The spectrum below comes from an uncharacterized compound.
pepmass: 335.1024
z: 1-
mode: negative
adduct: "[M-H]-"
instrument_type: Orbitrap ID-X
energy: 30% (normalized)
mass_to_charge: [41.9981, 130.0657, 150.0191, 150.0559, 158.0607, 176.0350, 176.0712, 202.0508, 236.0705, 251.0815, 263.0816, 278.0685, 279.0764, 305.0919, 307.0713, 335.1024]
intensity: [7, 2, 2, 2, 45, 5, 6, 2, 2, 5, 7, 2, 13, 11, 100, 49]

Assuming [M-H]-, what neutral mass results? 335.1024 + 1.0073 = 336.1097 Da.
Considering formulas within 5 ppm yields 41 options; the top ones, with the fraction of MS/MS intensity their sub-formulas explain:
C9H14F2N8O4 -2.8 ppm, 100%
C19H16N2O4 -4.0 ppm, 100%
C10H18FN6O4P -4.3 ppm, 100%
Result: C19H16N2O4 (-4.0 ppm, RDBE 13). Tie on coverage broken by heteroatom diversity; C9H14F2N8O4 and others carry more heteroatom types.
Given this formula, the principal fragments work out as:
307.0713 C17H11N2O4-, loss of ethylene (C2H4)
305.0919 C18H13N2O3-, loss of formaldehyde (CH2O)
279.0764 C16H11N2O3-, loss of C3H4O
263.0816 C16H11N2O2-, loss of C3H4O2
158.0607 C10H8NO-, loss of C9H7NO3
The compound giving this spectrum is CeMMEC1, C19H16N2O4, SMILES Cn1cc(C(=O)Nc2ccc3c(c2)OCCO3)c2ccccc2c1=O.
